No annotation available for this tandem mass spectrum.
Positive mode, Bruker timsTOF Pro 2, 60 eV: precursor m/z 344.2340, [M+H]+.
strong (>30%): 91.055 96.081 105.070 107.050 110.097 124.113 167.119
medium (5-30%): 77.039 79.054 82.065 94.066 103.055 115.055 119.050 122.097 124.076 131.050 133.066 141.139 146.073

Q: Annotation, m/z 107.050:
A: C7H7O+
Q: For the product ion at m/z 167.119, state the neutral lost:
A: C11H15NO
Q: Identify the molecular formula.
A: C20H29N3O2
Q: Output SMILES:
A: C12CCN(C)CC1N(C(=O)NCc1ccccc1OC1CCC1)CC2
